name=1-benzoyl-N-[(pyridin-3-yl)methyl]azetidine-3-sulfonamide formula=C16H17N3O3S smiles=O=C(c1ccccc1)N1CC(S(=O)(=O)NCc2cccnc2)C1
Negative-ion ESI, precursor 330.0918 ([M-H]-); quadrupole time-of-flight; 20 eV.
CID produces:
High, > 30 % | 120.0460	160.0769	171.0238	330.0923
Mid, 5–30 % | 64.9709	266.1311
Low, ≤ 5 % | 133.0771
